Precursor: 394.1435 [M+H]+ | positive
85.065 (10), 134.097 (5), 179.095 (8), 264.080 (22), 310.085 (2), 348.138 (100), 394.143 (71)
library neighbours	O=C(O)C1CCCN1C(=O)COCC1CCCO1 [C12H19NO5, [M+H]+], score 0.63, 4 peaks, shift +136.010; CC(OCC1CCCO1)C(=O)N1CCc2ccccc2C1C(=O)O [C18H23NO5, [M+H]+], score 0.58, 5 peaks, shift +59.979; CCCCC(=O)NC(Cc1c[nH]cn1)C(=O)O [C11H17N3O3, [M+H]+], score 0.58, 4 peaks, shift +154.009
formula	C18H23N3O5S
precursor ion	C18H24N3O5S+
smiles	c1c(S(=O)(=O)Nc2ccc(C(C)(C)C(=O)O)cc2)cnn1C1CCOCC1
instrument	Bruker timsTOF Pro 2
collision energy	20 eV
ccs	188.1
